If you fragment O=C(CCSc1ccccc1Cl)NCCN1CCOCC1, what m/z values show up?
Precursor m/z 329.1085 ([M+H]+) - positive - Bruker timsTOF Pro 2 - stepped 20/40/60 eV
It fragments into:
m/z | Abund | ion
98.060 | 77 | C5H8NO+
108.003 | 3 | C6H4S+
114.092 | 12 | C6H12NO+
130.066 | 8 | 
135.027 | 3 | C8H7S+
136.035 | 11 | C8H8S+
142.972 | 11 | C6H4ClS+
156.988 | 45 | C7H6ClS+
165.035 | 7 | 
171.004 | 13 | C8H8ClS+
180.988 | 3 | C9H6ClS+
198.014 | 9 | C9H9ClNS+
242.041 | 100 | C11H13ClNOS+
329.109 | 90 | C15H22ClN2O2S+
